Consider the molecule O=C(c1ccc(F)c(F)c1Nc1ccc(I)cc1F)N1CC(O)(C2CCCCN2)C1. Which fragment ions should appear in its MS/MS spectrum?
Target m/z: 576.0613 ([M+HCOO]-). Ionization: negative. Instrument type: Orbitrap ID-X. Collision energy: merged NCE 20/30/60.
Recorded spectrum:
m/e | norm. int.
126.9045 | 100
235.9370 | 33
293.1097 | 9
384.9636 | 16
404.9706 | 10
530.0541 | 32
